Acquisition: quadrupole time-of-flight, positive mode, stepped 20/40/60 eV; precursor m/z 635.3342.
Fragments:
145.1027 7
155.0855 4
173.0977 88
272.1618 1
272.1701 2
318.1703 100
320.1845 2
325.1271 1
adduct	[2M+H]+
formula	C18H23NO4
smiles	CC1(C(=O)O)CN(C(=O)c2cccc3c2CCCCC3)CCO1
